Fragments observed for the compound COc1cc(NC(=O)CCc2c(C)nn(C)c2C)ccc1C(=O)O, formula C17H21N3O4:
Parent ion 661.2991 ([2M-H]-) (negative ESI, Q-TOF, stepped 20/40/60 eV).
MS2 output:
- INTERMEDIATE, 5–30 %: 122.0613 163.0882
- DOMINANT, > 30 %: 286.1568 330.1460
